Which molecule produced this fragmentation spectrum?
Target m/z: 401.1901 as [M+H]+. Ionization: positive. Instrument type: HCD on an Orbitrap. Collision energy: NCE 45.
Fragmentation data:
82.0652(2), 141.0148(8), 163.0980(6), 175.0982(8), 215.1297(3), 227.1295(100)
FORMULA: C20H22F2N6O
CLASS: Benzenoids > Benzene and substituted derivatives > Benzoic acids and derivatives
SMILES: C1CN(c2ncnc3[nH]cc(CC)c23)CC1(N)CNC(=O)c1ccc(F)cc1F
